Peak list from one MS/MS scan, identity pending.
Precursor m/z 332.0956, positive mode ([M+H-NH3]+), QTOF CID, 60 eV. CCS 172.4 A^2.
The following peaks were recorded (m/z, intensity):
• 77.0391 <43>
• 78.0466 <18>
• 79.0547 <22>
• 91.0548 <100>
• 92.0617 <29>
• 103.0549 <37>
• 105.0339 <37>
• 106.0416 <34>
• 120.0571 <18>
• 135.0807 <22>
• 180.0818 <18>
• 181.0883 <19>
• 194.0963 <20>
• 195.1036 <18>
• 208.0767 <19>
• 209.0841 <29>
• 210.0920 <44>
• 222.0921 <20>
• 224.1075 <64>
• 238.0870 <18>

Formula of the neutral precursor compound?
C17H20N2O4S
In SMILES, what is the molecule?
O=C(N)c1c(C)cccc1NS(=O)(=O)c1cc(C)cc(C)c1OC
